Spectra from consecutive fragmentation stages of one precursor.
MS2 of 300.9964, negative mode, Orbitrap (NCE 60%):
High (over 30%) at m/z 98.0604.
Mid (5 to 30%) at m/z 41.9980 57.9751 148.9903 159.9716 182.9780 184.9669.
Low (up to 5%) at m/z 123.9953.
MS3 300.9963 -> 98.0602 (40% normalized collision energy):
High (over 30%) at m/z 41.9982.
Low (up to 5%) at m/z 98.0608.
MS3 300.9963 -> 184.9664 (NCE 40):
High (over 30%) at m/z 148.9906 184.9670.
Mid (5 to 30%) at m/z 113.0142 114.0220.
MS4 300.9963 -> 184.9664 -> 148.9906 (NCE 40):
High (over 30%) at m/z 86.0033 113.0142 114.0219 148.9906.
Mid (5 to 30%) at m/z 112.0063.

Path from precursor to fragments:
C12H11Cl2N2OS- -(C7H3Cl2NS)-> C5H8NO-
{"adduct": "[M-H]-", "formula": "C12H12Cl2N2OS", "smiles": "O=C(NC(=S)Nc1ccc(Cl)cc1Cl)C1CCC1"}
